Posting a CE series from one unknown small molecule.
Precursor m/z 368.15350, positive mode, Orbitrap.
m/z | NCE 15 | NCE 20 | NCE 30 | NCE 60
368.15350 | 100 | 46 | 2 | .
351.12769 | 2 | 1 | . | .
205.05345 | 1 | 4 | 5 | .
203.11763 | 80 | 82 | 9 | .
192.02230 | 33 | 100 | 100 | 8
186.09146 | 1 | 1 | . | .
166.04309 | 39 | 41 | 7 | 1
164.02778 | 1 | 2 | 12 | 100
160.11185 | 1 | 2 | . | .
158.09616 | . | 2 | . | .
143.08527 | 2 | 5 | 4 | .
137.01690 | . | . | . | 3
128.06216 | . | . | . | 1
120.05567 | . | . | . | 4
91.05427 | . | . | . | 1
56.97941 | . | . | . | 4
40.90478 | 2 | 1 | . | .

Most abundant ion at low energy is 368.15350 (C19H22N5OS+); at high energy it is 164.02778 (C7H6N3S+).
adduct	[M+H]+
fragments	203.11763 C12H15N2O+; 192.02230 C8H6N3OS+; 166.04309 C7H8N3S+; 164.02778 C7H6N3S+
formula	C19H21N5OS
smiles	Cn1cc(-c2ncc(C(=O)N3CC(CN)C(c4ccccc4)C3)s2)cn1
name	1-[(3R,4R)-1-[2-(1-methyl-1H-pyrazol-4-yl)-1,3-thiazole-5-carbonyl]-4-phenylpyrrolidin-3-yl]methanamine
